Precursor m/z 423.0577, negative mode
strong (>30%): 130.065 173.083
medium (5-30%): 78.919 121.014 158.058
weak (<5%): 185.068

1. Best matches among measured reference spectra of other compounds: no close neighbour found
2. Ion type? [M-H]-
3. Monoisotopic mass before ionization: 424.0647
4. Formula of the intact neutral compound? C19H17BrN6O
5. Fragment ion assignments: 173.083 C9H9N4-; 78.919 Br-
6. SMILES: c1ccc(Cc2noc(Cn3nnc(Cc4ccc(C)cc4)n3)n2)cc1Br
7. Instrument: Bruker timsTOF Pro 2
8. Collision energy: 40 eV
9. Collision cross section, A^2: 194.8
